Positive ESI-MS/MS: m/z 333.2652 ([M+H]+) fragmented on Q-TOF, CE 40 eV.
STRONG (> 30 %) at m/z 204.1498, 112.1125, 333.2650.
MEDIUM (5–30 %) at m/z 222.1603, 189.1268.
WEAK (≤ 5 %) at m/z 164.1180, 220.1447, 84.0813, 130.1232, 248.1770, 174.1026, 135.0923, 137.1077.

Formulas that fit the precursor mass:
C19H32N4O (+0.9 ppm), C18H37ClN2O (-4.6 ppm), C12H29FN10 (+5.6 ppm); 9 CHNOPSFCl formulas within 10 ppm
Which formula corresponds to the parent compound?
C19H32N4O
MS2 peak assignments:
222.1603 C12H20N3O+, 204.1498 C12H18N3+, 112.1125 C7H14N+
Resolved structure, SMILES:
CC(C)(C)c1nccc(N2CCC(OCCN3CCCCC3)C2)n1
